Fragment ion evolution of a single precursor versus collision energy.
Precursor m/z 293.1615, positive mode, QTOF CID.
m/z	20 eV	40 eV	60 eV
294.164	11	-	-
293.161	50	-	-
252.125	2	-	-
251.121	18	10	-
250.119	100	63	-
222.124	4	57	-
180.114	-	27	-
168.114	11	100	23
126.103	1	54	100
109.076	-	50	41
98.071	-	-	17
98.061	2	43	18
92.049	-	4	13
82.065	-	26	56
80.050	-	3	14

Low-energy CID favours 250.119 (C12H16N3O3+), whereas high-energy CID favours 126.103 (C6H12N3+).
Ionized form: [M+H]+
Which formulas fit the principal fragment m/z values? 250.119 C12H16N3O3+, 222.124 C11H16N3O2+, 180.114 C9H14N3O+, 168.114 C8H14N3O+, 126.103 C6H12N3+, 109.076 C6H9N2+, 98.061 C5H8NO+, 92.049 C6H6N+
Elemental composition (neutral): C14H20N4O3
Proposed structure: Cc1nc(C2CCN(C(=O)C3CC(=O)N(C)C3)CC2)no1
Proposed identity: 1-methyl-4-[4-(5-methyl-1,2,4-oxadiazol-3-yl)piperidine-1-carbonyl]pyrrolidin-2-one
